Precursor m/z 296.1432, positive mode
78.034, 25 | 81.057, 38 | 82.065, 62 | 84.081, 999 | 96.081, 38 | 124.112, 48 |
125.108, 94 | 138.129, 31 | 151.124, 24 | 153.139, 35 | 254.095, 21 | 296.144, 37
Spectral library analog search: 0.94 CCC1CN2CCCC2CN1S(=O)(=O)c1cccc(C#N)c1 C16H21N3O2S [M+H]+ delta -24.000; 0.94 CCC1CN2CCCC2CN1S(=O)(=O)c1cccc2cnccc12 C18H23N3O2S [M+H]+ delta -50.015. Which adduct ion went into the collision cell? [M+H]+. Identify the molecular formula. C14H21N3O2S. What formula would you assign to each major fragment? 153.139 C9H17N2+, 138.129 C9H16N+, 125.108 C7H13N2+, 124.112 C8H14N+, 96.081 C6H10N+, 84.081 C5H10N+, 82.065 C5H8N+, 81.057 C5H7N+. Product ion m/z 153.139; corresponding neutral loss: C5H5NO2S. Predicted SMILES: CCC1CN2CCCC2CN1S(=O)(=O)c1cccnc1. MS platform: Bruker timsTOF Pro 2. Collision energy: 40 eV. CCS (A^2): 164.4.
